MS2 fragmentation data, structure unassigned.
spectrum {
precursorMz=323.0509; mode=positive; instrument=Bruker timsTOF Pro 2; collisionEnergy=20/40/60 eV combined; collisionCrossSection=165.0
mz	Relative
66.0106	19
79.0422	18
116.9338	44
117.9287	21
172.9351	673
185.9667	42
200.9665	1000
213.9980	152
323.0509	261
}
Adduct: [M+H]+
Formula: C13H15BrN4O
Groups: amide, pyridine, pyrazole, aryl bromide
Smiles: CCn1cc(Br)c(C(=O)N(C)c2cccc(C)n2)n1
